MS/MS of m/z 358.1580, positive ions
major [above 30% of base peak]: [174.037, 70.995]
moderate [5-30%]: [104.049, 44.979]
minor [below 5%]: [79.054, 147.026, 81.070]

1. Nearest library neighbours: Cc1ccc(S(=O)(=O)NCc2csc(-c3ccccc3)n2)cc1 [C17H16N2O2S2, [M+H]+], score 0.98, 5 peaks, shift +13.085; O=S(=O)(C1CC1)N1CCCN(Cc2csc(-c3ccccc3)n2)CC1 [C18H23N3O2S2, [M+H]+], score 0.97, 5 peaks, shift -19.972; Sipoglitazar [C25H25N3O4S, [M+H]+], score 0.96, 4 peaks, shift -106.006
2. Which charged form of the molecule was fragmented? [M+H]+
3. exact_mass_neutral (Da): 357.1511
4. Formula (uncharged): C19H23N3O2S
5. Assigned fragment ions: 174.037 C10H8NS+; 104.049 C7H6N+; 79.054 C6H7+
6. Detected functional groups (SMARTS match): urea; benzene ring; thiazole
7. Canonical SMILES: O=C(NCc1csc(-c2ccccc2)n1)NC1CCCC2OCCC12
8. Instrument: Orbitrap ID-X
9. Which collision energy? NCE 60%
